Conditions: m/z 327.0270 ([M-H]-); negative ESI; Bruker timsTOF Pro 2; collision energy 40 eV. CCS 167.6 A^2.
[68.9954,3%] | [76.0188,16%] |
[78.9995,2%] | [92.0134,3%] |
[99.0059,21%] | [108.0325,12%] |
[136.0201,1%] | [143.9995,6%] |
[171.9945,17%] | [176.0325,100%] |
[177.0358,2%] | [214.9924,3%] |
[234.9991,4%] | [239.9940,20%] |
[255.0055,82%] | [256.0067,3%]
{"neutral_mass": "328.0341", "candidate_formulas": "C9H17F4O2PS2 (-0.3 ppm), C10H11F3N2O5S (+0.6 ppm), C10H17ClN2O4S2 (+7.5 ppm); 113 CHNOPSFCl formulas within 10 ppm", "formula": "C10H11F3N2O5S", "fragments": "255.0055 C7H6F3N2O3S-; 234.9991 C7H5F2N2O3S-; 176.0325 C7H5F3NO-; 171.9945 C5H4N2O3S-; 143.9995 C4H4N2O2S-; 99.0059 C2H2F3O-; 76.0188 C5H2N-; 68.9954 CF3-", "smiles": "CC(NS(=O)(=O)c1ccc(OCC(F)(F)F)nc1)C(=O)O"}
